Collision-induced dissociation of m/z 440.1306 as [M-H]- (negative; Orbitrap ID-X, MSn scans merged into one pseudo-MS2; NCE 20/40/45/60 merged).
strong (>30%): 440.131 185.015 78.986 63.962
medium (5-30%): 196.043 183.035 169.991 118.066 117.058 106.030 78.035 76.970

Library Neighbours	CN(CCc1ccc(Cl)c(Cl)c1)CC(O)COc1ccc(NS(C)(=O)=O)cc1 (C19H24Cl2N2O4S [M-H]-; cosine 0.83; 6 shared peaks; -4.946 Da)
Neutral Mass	441.1392
Formula	C19H27N3O5S2
Fragments	185.015 C7H7NO3S-; 78.986 CH3O2S-; 63.962 O2S-
Rdbe	8
Class	Benzenoids > Benzene and substituted derivatives > Sulfanilides
Name	Dofetilide
Smiles	C(CN(C)CCc1ccc(NS(C)(=O)=O)cc1)Oc1ccc(NS(C)(=O)=O)cc1
